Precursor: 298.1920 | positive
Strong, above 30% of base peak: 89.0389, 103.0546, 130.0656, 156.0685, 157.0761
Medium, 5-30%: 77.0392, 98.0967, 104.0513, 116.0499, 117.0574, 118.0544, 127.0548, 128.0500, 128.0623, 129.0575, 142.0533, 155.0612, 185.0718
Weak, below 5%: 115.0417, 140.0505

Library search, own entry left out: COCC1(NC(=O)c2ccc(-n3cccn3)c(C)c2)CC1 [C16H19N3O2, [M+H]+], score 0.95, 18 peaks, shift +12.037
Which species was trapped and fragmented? [M+H]+
Possible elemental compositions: C15H24FN3O2 (-1.8 ppm), C18H23N3O (+2.1 ppm), C8H21F2N9O (+3.4 ppm), C11H20FN9 (+7.2 ppm), C12H28ClN3O3 (+9.4 ppm); 15 CHNOPSFCl formulas within 10 ppm
Empirical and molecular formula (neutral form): C18H23N3O
Give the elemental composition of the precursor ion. C18H24N3O+
Top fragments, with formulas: 157.0761 C10H9N2+; 156.0685 C10H8N2+; 130.0656 C9H8N+; 103.0546 C8H7+; 89.0389 C7H5+
Tentative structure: Cc1cc(C(=O)N2CCC(C)(C)CC2)ccc1-n1cccn1
Substance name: 4,4-dimethyl-1-[3-methyl-4-(1H-pyrazol-1-yl)benzoyl]piperidine
Instrument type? Bruker timsTOF Pro 2
Energy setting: 60 eV
Collision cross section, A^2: 178.1
